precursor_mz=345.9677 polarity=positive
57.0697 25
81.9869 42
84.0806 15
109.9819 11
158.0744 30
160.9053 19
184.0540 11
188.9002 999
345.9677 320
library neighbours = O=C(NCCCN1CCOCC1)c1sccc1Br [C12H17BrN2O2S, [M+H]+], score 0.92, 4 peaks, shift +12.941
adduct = [M+H]+
neutral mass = 344.9605
formula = C11H12BrN3OS2
groups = amide; thiophene; aryl bromide
smiles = CC(C)(C)c1nnc(NC(=O)c2sccc2Br)s1
instrument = Orbitrap ID-X
collision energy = stepped or merged NCE 20/45/60
